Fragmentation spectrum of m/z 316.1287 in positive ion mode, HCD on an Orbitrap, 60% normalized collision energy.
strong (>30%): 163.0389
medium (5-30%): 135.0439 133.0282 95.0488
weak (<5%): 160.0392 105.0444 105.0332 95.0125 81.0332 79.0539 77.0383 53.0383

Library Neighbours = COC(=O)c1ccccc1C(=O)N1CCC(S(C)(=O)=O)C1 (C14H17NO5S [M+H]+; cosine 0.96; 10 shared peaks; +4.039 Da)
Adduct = [M+H]+
Formula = C16H17N3O4
Precursor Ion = C16H18N3O4+
Groups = ester, amide, methoxy, benzene ring, pyrrolidine
Smiles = C1CCN(C(=O)c2ccccc2C(=O)OC)C1c1nc(C)no1
